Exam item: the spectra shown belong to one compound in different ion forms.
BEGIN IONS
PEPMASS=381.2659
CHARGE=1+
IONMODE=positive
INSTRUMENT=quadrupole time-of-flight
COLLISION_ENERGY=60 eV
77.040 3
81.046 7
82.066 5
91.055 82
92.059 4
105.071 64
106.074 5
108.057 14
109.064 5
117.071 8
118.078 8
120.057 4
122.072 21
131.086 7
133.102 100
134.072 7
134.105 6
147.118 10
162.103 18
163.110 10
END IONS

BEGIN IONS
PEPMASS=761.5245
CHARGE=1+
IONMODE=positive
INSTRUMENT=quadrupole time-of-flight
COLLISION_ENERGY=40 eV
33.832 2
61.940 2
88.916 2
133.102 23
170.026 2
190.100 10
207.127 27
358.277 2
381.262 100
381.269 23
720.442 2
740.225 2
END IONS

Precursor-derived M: 380.2586 from 381.2659 as [M+H]+; 380.2586 from 761.5245 as [2M+H]+.
1. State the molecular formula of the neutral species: C23H32N4O
2. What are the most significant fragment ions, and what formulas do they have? from the [M+H]+ precursor, 162.103 C9H12N3+, 133.102 C10H13+, 122.072 C6H8N3+, 105.071 C8H9+, 91.055 C7H7+
3. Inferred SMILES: CC(C)c1ccc(C(NC(=O)C2CCN(c3cnccn3)CC2)C(C)C)cc1
